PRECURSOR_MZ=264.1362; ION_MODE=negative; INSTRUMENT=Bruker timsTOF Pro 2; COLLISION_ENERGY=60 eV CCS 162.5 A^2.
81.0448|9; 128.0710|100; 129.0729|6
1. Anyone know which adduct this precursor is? [M-H]-
2. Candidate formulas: C11H24NO4P (-3.1 ppm), C13H19N3O3 (+3.1 ppm), C11H21F2N3S (+4.0 ppm), C11H16FN7 (-6.2 ppm), C13H22ClF2N (+9.8 ppm); 11 CHNOPSFCl formulas within 10 ppm
3. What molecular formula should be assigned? C13H19N3O3
4. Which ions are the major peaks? 128.0710 C6H10NO2-, 81.0448 C4H5N2-
5. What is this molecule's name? (2R)-1-[3-(1-methyl-1H-pyrazol-5-yl)propanoyl]piperidine-2-carboxylic acid
6. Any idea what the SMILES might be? Cn1nccc1CCC(=O)N1CCCCC1C(=O)O
